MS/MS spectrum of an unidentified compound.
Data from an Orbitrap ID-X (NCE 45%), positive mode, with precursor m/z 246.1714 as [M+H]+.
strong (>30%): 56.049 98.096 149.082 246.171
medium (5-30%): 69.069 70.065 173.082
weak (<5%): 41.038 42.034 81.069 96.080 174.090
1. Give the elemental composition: C13H19N5
2. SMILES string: CC1CCNCC1N(C)c1ncnc2[nH]ccc12
